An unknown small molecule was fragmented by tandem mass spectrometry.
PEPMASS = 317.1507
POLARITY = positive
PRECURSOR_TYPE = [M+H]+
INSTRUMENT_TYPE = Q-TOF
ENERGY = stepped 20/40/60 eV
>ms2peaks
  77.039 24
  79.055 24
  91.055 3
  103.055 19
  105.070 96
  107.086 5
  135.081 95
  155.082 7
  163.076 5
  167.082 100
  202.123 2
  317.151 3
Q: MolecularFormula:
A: C17H20N2O4
Q: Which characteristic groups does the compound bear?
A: amide; imide; benzene ring
Q: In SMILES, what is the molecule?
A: Cc1ccc(C)c(OCC(=O)N(C2CC2)C2CC(=O)NC2=O)c1
